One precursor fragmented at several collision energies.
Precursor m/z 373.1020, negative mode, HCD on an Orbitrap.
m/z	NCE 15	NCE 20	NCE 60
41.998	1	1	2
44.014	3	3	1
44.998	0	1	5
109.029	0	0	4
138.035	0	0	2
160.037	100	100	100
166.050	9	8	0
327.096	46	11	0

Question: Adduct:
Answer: [M+HCOO]-
Question: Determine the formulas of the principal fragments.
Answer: 327.096 C15H14F3N2O3-, 160.037 C7H5F3N-
Question: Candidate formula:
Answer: C15H15F3N2O3
Question: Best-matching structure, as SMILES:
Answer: O=C(NCCC(O)c1ccco1)Nc1ccc(C(F)(F)F)cc1
